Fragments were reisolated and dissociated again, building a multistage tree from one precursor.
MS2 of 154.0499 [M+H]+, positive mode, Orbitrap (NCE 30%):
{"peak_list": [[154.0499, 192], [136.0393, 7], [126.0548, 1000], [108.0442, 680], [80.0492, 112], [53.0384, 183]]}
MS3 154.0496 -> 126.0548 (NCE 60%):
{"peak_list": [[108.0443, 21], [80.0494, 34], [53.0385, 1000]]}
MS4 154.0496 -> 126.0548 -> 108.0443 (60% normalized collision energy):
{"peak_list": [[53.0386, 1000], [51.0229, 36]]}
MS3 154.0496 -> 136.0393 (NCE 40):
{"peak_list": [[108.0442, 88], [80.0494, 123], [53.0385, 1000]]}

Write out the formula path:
C7H8NO3+ -(CO)-> C6H8NO2+ -(H2O)-> C6H6NO+
C7H8NO3+ -(H2O)-> C7H6NO2+
formula: C7H7NO3
smiles: Cc1cc(C(=O)O)[nH]c(=O)c1
